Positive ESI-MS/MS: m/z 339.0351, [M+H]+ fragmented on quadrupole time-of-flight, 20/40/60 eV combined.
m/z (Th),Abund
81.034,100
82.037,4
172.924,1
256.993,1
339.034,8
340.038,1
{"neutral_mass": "338.0266", "formula": "C14H15BrN2O3", "groups": "amide; tertiary amine; piperazine; furan; aryl bromide", "smiles": "O=C(c1coc(Br)c1)N1CCN(Cc2ccco2)CC1"}
